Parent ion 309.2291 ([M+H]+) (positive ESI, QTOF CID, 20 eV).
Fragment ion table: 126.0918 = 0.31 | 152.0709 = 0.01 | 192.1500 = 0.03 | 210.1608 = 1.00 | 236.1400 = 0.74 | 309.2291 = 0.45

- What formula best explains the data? C16H28N4O2
- What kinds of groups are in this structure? amide, nitrile, urea, piperidine
- Structural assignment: CC(C)CNC(=O)N1CCCC(CC(=O)NCC(C)C#N)C1
